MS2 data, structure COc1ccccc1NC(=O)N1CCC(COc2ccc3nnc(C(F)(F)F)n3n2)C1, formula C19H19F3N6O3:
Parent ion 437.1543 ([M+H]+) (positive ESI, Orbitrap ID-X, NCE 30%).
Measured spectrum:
+++ (over 30%):
314.086
++ (5 to 30%):
67.054,84.081,110.060,205.033,233.128,288.107
+ (up to 5%):
231.012
